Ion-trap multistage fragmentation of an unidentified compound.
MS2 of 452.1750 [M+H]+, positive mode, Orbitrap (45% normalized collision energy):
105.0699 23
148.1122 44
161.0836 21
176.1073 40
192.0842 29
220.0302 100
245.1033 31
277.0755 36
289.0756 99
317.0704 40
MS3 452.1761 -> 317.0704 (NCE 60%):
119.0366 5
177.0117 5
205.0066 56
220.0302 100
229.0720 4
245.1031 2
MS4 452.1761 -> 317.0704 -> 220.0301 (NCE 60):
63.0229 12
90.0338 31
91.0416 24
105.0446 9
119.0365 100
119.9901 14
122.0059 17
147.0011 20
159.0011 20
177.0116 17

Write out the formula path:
C23H26N5O3S+ -(C9H13N)-> C14H13N4O3S+
Question: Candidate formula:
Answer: C23H25N5O3S
Question: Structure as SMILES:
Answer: Cc1nc2c3cc(OC)c(OC)cc3nc(SCC(=O)N(CC)c3cccc(C)c3)n2n1
